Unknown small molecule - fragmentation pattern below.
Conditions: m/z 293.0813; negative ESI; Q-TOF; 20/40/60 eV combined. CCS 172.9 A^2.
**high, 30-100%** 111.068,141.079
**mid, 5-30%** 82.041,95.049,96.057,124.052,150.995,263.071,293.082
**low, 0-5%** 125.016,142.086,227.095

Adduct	[M-H]-
Formula	C13H15ClN4O2
Smiles	Cc1nc(C(CO)NC(=O)Cc2ccc(Cl)cc2)n[nH]1
